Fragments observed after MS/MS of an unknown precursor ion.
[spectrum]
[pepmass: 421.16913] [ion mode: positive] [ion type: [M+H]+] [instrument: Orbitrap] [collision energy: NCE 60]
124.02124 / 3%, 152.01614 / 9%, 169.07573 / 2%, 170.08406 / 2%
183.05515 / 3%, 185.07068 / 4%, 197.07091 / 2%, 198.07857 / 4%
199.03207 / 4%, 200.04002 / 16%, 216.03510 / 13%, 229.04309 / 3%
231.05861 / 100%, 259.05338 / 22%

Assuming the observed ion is [M+H]+, M is 421.16913 - 1.0073 = 420.1619 Da.
Only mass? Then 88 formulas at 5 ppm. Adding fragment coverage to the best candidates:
C15H20N10O5 +0.1 ppm, 94%
C23H24N4O2S -0.3 ppm, 100%
C17H23F3N4O5 -0.5 ppm, 85%
C22H26ClFN2O3 +0.6 ppm, 92%
Since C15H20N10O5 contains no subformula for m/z 124.02124, and C23H24N4O2S yields C6H6NS+, the latter is preferred.
Top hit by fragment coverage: C23H24N4O2S [-0.3 ppm, RDBE 14]
Here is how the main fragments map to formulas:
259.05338 C13H11N2O2S+, loss of C10H14N2
231.05861 C12H11N2OS+, loss of C11H14N2O
229.04309 C12H9N2OS+, loss of C11H16N2O
216.03510 C11H8N2OS+, loss of C12H17N2O
200.04002 C11H8N2S+, loss of C12H17N2O2
199.03207 C11H7N2S+, loss of C12H18N2O2
185.07068 C11H9N2O+, loss of C12H16N2OS
Formula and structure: C23H24N4O2S; COc1ccccc1-c1ccc(SCC(=O)N2CCN(c3ccccc3)CC2)nn1
